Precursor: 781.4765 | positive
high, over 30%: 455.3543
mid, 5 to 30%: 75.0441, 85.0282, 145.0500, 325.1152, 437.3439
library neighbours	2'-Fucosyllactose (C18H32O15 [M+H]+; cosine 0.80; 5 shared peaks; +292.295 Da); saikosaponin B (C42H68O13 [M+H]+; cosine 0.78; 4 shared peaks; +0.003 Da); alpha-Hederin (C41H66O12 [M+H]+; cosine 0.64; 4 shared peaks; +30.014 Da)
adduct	[M+H]+
formula	C42H68O13
class	Prenol lipids / Terpene glycosides
np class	Terpenoids / Triterpenoids / Oleanane triterpenoids
groups	alcohol; glycoside
smiles	C(O)C1OC(OC2C(O)C(C)OC(OC3CCC4(C)C(CCC5(C)C4C=CC46OCC7(CCC(C)(C)CC74)C(O)CC56C)C3(C)CO)C2O)C(O)C(O)C1O
main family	Apiaceae
instrument	Orbitrap ID-X
collision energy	15% (normalized)
